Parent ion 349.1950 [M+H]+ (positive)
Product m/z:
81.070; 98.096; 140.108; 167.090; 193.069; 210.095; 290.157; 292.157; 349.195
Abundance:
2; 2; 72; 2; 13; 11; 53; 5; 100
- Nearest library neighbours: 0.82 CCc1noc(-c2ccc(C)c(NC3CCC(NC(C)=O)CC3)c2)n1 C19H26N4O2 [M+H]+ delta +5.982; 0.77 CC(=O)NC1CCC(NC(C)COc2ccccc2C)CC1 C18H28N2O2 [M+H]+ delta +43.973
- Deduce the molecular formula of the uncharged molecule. C19H28N2O2S
- What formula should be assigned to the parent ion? C19H29N2O2S+
- Structural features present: amide, thiophene
- Deduced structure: C1CCCCC1c1cc(C(=O)NC2CCC(NC(C)=O)CC2)cs1
- Compound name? 5-cyclohexyl-N-(4-acetamidocyclohexyl)thiophene-3-carboxamide
- Instrument: Bruker timsTOF Pro 2
- Collision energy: 20 eV
- CCS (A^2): 199.1
